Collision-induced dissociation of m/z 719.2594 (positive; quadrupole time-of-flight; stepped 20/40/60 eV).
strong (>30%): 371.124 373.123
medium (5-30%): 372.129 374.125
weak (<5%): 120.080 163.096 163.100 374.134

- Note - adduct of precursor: [2M+Na]+
- Which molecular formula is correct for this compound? C17H21ClN4O2
- Report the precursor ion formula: C34H42Cl2N8NaO4+
- Rings/DBs: 9
- Structure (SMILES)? COc1cc(-c2cn(CC(=O)NC3CCCCC3)nn2)ccc1Cl
